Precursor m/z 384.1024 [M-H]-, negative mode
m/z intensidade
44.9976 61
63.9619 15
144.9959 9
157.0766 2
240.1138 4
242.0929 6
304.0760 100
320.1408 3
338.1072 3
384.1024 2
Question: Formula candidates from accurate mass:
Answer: C19H19N3O4S (+0.1 ppm), C14H14F3N7O3 (-3.5 ppm), C15H18F2N5O3P (-4.8 ppm); 71 CHNOPSFCl formulas within 5 ppm
Question: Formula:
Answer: C19H19N3O4S
Question: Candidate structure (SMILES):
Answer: Cn1nc(-c2ccccc2)cc1C(=O)N1CC(S(=O)(=O)Cc2ccco2)C1
Question: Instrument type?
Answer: Orbitrap ID-X
Question: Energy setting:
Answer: 15% (normalized)
